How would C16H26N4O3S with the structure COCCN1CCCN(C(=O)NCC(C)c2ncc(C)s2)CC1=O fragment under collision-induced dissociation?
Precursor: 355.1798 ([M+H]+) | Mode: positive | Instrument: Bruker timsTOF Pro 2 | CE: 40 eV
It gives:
# +++ (30-100%)
183.059 [C8H11N2OS+], 140.053 [C7H10NS+]
# ++ (5-30%)
102.092 [C5H12NO+], 141.103 [C7H13N2O+], 88.076 [C4H10NO+], 127.045 [C6H9NS+], 185.055
# + (0-5%)
145.133 [C7H17N2O+], 142.049 [C6H8NO3+], 112.022 [C5H6NS+], 173.129 [C8H17N2O2+], 171.113 [C8H15N2O2+], 73.011
Collision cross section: 179.6
